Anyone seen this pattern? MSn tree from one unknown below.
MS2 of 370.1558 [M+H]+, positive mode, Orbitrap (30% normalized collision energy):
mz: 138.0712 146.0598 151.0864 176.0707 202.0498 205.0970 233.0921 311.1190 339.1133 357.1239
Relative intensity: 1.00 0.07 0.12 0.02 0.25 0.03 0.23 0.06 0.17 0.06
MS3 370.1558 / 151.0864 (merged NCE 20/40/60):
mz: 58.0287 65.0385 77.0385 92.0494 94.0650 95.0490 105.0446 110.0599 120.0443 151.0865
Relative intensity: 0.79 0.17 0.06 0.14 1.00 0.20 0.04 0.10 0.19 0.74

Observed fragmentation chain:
C20H21FN3O3+, minus C12H10FNO2 gives C8H11N2O+
- Suggest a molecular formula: C20H20FN3O3
- Write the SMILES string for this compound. CNC(=O)c1cccc(NC(=O)C2CC(=O)N(c3ccc(F)c(C)c3)C2)c1
